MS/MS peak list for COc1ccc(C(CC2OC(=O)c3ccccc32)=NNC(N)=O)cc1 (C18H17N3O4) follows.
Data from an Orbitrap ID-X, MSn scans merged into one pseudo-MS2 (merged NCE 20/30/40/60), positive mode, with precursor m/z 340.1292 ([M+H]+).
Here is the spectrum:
51.0229 : 35 / 77.0385 : 31 / 95.0490 : 25 / 132.0443 : 43 / 133.0283 : 100 / 148.0757 : 38 / 279.1130 : 40 / 280.0970 : 22 / 297.1238 : 40 / 323.1030 : 53
